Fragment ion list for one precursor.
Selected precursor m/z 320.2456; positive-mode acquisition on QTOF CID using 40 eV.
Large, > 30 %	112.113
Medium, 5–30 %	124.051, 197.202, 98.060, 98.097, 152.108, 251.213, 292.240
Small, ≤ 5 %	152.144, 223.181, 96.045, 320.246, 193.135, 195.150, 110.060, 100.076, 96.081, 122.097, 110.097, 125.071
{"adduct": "[M+H]+", "formula": "C17H29N5O", "smiles": "Cn1nncc1CC(=O)N1CCCC(CN2CCCCCC2)C1"}
